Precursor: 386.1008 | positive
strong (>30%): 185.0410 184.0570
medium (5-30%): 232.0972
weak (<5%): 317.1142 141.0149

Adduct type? [M+H]+. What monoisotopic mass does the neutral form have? 385.0937. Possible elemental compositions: C14H20ClF3N3O2P (+0.4 ppm), C18H15F4NO4 (-0.5 ppm), C12H17ClN9O2P (+1.0 ppm), C10H21FN7O2PS2 (+4.0 ppm), C11H22ClF2NO9 (-4.1 ppm); 75 CHNOPSFCl formulas within 5 ppm. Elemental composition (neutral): C18H15F4NO4. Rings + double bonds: 10. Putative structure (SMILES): C(COCCNC(=O)c1ccc(F)c(F)c1)OC(=O)c1ccc(F)c(F)c1. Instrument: Orbitrap ID-X. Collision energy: NCE 20.
